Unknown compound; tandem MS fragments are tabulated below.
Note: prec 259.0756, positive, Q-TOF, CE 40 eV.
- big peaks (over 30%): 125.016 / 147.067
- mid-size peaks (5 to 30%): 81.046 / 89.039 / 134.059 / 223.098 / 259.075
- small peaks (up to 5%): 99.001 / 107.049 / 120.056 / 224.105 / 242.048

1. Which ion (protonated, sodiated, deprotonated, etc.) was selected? [M+H]+
2. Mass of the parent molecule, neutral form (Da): 258.0672
3. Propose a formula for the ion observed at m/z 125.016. C7H6Cl+
4. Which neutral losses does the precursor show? ClH (hydrogen chloride) to 223.098
5. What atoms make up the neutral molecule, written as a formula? C13H11ClN4
6. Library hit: 2-[(3-chlorophenyl)methyl]-1H-imidazo[4,5-b]pyridin-5-amine
7. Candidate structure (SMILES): Nc1ccc2[nH]c(Cc3cccc(Cl)c3)nc2n1
